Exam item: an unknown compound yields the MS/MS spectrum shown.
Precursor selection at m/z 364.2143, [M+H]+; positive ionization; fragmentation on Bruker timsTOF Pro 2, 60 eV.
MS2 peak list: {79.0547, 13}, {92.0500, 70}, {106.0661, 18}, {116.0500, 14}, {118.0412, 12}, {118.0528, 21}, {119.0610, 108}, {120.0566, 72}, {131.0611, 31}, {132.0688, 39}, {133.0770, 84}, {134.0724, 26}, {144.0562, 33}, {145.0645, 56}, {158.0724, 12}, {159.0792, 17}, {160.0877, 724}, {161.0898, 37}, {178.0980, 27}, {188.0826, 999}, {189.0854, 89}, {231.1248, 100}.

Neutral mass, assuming [M+H]+: 364.2143 - 1.0073 = 363.2070 Da.
10 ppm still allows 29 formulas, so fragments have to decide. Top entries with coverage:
C18H26FN5O2 -0.1 ppm, 95%
C21H25N5O +3.1 ppm, 95%
C18H29N5OS -6.2 ppm, 95%
Equal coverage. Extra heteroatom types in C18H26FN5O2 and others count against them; C21H25N5O stands (+3.1 ppm, RDBE 12).
Peak-by-peak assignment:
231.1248 C12H15N4O+, loss of C9H11N
188.0826 C10H10N3O+, loss of C11H16N2
160.0877 C9H10N3+, loss of C12H16N2O
144.0562 C8H6N3+, loss of C13H20N2O
131.0611 C8H7N2+, loss of C13H19N3O
Fragmentation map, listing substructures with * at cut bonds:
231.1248 *CCNC(=O)c1cc2c(C)nn(C)c2nc1C
188.0826 *C(=O)c1cc2c(C)nn(C)c2nc1C
160.0877 *c1cc2c(C)nn(C)c2nc1C
Conclusion: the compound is Cc1nc2c(cc1C(=O)NCCN1CCc3ccccc3C1)c(C)nn2C, formula C21H25N5O.
